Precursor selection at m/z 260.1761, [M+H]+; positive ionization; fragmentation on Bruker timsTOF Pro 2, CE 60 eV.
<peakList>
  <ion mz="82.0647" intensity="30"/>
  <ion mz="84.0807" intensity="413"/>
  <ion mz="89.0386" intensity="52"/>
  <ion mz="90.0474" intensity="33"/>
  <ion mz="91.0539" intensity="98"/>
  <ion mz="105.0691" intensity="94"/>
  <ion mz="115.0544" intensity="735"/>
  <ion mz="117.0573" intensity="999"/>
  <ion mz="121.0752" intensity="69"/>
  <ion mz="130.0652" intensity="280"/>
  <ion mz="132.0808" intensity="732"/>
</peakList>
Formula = C15H21N3O
Smiles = NC1CCCN(C(=O)C2(N)Cc3ccccc3C2)C1
